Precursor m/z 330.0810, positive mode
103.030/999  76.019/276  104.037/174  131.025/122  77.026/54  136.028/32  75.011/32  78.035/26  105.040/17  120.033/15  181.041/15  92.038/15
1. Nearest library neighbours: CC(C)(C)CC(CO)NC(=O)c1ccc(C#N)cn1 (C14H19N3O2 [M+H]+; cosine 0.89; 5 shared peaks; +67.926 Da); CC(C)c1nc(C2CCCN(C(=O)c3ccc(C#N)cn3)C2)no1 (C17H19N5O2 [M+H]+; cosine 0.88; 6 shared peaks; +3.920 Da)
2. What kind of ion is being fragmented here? [M+H]+
3. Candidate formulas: C15H9F2N5O2 (+3.9 ppm), C9H12ClN9O3 (-4.4 ppm), C10H17F6NS2 (+9.3 ppm); 72 CHNOPSFCl formulas within 10 ppm
4. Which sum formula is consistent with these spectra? C15H9F2N5O2
5. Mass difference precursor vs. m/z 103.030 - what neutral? C9H7F2N3O2
6. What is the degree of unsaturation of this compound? 13
7. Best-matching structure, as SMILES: N#Cc1cc(-c2nc(-c3cccnc3OCC(F)F)no2)ccn1
8. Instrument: Bruker timsTOF Pro 2
9. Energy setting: 60 eV
